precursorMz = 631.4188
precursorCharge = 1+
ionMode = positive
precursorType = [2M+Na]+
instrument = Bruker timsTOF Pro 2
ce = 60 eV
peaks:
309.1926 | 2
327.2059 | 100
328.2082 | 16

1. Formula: C18H28N2O2
